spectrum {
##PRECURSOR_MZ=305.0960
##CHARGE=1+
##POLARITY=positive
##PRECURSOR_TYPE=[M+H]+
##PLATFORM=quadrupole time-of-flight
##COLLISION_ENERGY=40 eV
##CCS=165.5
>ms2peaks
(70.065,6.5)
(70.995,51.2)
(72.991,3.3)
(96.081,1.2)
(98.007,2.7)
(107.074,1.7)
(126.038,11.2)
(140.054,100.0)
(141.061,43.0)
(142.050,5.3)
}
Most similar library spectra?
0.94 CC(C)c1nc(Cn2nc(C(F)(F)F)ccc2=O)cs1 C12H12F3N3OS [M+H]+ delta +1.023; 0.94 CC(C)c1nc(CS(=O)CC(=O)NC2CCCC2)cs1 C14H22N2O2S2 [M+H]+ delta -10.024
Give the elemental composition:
C15H16N2O3S
Deduce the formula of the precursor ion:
C15H17N2O3S+
What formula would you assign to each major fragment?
141.061 C7H11NS+, 140.054 C7H10NS+, 126.038 C6H8NS+
Name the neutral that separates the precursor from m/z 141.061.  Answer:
C8H6NO3
Suggested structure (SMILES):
c1sc(C(C)C)nc1COc1cccc2c1NC(=O)CO2
